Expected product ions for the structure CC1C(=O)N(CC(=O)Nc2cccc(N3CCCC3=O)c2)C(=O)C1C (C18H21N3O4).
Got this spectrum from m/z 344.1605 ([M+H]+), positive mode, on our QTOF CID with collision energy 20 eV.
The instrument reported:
strong, 30-100% | 177.1027 [C10H13N2O+], 140.0711 [C7H10NO2+]
medium, 5-30% | 344.1613 [C18H22N3O4+], 168.0662 [C8H10NO3+], 326.1508 [C18H20N3O3+]
weak, 0-5% | 189.1034 [C11H13N2O+], 112.0764 [C6H10NO+]
CCS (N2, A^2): 182.8
